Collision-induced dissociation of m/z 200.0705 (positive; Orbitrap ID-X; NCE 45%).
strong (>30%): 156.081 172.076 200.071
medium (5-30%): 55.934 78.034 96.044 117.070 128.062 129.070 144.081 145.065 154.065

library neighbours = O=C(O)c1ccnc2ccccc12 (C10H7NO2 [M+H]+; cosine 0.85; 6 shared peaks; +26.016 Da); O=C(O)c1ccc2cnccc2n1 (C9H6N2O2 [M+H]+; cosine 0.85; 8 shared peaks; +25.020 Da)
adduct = [M+H]+
neutral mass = 199.0633
formula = C12H9NO2
fragments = 172.076 C11H10NO+; 156.081 C11H10N+; 154.065 C11H8N+; 96.044 C5H6NO+; 78.034 C5H4N+
smiles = O=C(O)c1ccncc1-c1ccccc1
name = 3-Phenylisonicotinic acid
